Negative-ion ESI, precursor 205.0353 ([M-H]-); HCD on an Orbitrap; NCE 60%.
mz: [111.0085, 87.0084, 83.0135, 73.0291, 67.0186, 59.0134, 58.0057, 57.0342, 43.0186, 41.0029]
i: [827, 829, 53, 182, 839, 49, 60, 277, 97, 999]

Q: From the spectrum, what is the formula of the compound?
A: C7H10O7
Q: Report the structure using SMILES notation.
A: O=C(O)CC(O)(CC(=O)O)C(=O)OC
Q: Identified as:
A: 3-Hydroxy-3-(methoxycarbonyl)pentanedioic acid
Q: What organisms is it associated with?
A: Citrus trifoliata
